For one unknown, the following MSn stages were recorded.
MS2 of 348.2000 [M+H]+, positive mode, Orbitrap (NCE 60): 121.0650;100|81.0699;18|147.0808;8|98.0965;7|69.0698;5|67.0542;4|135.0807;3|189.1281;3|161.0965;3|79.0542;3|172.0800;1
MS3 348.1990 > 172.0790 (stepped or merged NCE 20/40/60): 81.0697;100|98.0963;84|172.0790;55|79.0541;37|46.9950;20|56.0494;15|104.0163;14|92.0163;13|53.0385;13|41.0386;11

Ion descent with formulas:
C20H30NO2S+ -(C12H16O)-> C8H14NOS+
What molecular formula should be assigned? C20H29NO2S
Compound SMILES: COc1ccc(C2CCCCN(C(=O)CSC3CCCC3)C2)cc1
